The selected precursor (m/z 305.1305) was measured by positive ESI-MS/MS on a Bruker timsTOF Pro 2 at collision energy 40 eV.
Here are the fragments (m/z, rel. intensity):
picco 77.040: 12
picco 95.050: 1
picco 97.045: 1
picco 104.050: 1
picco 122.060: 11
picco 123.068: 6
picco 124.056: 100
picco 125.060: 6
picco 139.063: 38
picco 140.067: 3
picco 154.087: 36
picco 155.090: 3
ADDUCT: [M+H]+
FORMULA: C16H17FN2O3
SMILES: c1cccc(F)c1NCC(=O)Nc1ccc(OC)cc1OC
